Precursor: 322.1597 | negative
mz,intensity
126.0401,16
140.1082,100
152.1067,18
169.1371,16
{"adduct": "[M-H]-", "neutral_mass": "323.1667", "formula": "C16H25N3O2S", "fragments": "169.1371 C9H17N2O-, 140.1082 C8H14NO-, 126.0401 C6H8NS-", "rdbe": "6", "smiles": "s1c(C)ccc1CNC(=O)NCCC(=O)NC1CCCCC1", "name": "N-cyclohexyl-3-({[(5-methylthiophen-2-yl)methyl]carbamoyl}amino)propanamide", "instrument": "Bruker timsTOF Pro 2", "collision_energy": "40 eV", "ccs": "181.6"}
